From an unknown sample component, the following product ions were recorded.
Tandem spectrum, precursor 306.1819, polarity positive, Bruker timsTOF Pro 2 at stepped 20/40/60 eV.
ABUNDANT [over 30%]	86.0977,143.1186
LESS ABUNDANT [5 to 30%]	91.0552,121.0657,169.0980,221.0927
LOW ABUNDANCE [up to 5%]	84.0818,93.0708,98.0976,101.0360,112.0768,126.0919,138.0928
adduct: [M+H]+
precursor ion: C16H24N3O3+
formula: C16H23N3O3
smiles: COc1ccccc1CNC(=O)NCC(=O)N1CCCCC1
